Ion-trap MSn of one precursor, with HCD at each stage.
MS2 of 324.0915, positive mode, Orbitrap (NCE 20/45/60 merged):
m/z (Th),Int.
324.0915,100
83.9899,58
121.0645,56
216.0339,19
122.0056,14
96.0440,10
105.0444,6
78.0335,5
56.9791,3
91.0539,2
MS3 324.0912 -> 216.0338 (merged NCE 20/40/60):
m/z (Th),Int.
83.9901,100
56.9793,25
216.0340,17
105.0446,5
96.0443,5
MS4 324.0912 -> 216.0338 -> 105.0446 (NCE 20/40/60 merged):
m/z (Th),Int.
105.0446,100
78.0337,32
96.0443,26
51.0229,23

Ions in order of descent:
C16H14N5OS+ -(C7H8O)-> C9H6N5S+
Q: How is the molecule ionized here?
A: [M+H]+
Q: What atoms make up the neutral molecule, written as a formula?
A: C16H13N5OS
Q: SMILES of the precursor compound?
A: COc1ccc(Cc2nnc3sc(-c4ccccn4)nn23)cc1
